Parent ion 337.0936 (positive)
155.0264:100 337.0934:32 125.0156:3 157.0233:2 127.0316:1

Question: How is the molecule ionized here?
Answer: [M+H]+
Question: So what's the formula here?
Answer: C14H16ClF3N2O2
Question: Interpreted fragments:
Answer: 155.0264 C8H8ClO+
Question: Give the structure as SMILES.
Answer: COc1ccc(Cl)cc1CN1CC(C(N)=O)C(C(F)(F)F)C1
Question: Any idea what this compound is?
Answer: (3S,4S)-1-[(5-chloro-2-methoxyphenyl)methyl]-4-(trifluoromethyl)pyrrolidine-3-carboxamide
Question: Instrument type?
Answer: Bruker timsTOF Pro 2
Question: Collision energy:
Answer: 20 eV
Question: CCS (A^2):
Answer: 169.3
